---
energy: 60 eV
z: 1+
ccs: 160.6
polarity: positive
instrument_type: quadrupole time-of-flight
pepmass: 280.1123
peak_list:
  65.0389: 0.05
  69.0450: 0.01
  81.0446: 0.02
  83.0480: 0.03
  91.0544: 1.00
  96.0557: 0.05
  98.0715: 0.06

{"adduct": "[M+H]+", "candidate_formulas": "C7H16F3N3O5 (+2.9 ppm), C13H17N3O2S (+3.1 ppm), C8H18ClN7S (+6.2 ppm), C6H17F3N5O2P (-7.8 ppm); 25 CHNOPSFCl formulas within 10 ppm", "formula": "C13H17N3O2S", "precursor_ion": "C13H18N3O2S+", "fragments": "98.0715 C4H8N3+; 96.0557 C4H6N3+; 91.0544 C7H7+", "diagnostic_ions": "91.0544 = benzyl/tropylium", "smiles": "CC(CS(=O)(=O)Nc1ccnn1C)c1ccccc1"}
